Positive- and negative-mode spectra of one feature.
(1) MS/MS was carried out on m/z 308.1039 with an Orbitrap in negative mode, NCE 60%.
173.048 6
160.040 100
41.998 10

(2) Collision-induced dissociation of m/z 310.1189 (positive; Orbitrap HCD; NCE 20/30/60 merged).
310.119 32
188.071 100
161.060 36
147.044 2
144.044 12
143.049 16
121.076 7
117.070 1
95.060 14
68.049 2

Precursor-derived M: 309.1112 from 308.1039 as [M-H]-; 309.1116 from 310.1189 as [M+H]+.
Write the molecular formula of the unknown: C17H15N3O3. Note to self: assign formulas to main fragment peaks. from the [M+H]+ precursor, 188.071 C11H10NO2+, 144.044 C9H6NO+, 143.049 C10H7O+, 121.076 C7H9N2+, 95.060 C5H7N2+. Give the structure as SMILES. Cc1ccc2c(c1)C(=O)N(C(C)C(=O)Nc1cccnc1)C2=O.
